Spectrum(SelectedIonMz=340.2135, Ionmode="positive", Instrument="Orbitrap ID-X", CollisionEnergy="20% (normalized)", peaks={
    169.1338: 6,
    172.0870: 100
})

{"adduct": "[M+H]+", "formula": "C19H25N5O", "rdbe": "10", "smiles": "CC(NCCCC1(C#N)CCOCC1)c1ccc(-n2cncn2)cc1"}
